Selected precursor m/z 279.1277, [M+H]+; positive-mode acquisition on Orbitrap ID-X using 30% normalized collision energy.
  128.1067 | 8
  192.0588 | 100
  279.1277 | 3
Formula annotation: C13H18N4OS. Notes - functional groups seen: tertiary amine; morpholine; thiophene; pyrimidine. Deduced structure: CC(CN1CCOCC1)Nc1ncnc2sccc12.
